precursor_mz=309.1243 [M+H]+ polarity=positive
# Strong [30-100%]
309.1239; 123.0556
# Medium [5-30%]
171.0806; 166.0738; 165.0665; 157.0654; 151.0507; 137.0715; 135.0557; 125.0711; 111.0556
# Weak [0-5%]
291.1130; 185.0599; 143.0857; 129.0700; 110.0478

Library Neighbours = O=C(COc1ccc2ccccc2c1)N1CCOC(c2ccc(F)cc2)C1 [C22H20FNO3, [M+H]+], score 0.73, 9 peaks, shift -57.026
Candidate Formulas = C11H16N8OS (+0.8 ppm), C18H16N2O3 (+3.0 ppm), C6H16F4N8S (+5.0 ppm), C12H17N6O2P (+6.4 ppm), C18H19ClF2 (+8.7 ppm); 42 CHNOPSFCl formulas within 10 ppm
Formula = C18H16N2O3
Groups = amide, methoxy, benzene ring, pyridine
Smiles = COc1ncccc1NC(=O)COc1ccc2ccccc2c1
Instrument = Bruker timsTOF Pro 2
Collision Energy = 20 eV
Ccs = 174.9
